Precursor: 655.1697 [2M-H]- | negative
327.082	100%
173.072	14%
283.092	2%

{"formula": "C17H16N2O3S", "fragments": "173.072 C10H9N2O-", "groups": "carboxylic acid, amide, benzene ring, indole, thiophene", "smiles": "Cn1cc(C(=O)NC(CC(=O)O)c2cccs2)c2ccccc21", "instrument": "Bruker timsTOF Pro 2", "collision_energy": "stepped 20/40/60 eV", "ccs": "240.4"}
